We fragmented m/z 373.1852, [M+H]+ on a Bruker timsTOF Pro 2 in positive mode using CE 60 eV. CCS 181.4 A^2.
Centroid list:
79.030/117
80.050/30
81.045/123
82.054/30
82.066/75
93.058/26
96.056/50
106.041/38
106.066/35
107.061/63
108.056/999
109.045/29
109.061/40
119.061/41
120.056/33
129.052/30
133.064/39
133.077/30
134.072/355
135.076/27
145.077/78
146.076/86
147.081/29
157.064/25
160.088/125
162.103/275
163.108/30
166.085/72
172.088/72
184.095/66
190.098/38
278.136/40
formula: C17H23F3N4O2
name: 1-[1-(pyrazin-2-yl)piperidine-4-carbonyl]-4-(trifluoromethyl)azepan-4-ol
smiles: O=C(C1CCN(c2cnccn2)CC1)N1CCCC(O)(C(F)(F)F)CC1
